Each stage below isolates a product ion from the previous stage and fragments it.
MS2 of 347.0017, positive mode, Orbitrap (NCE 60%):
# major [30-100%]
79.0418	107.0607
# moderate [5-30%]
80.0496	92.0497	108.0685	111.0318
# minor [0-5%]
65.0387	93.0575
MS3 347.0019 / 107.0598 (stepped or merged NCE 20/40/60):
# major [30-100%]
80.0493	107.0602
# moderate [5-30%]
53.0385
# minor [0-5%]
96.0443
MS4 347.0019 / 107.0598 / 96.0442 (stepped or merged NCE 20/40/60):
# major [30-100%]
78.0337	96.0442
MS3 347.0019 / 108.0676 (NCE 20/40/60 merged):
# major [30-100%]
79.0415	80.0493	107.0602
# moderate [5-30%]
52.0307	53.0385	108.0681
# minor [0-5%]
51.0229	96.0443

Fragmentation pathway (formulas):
C13H13Cl2N2O3S+, minus C7H6Cl2O3S gives C6H7N2+
C13H13Cl2N2O3S+, minus C7H5Cl2O3S gives C6H8N2+
In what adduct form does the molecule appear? [M+H]+. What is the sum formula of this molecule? C13H12Cl2N2O3S. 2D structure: COc1c(S(=O)(=O)NCc2cccnc2)ccc(Cl)c1Cl.
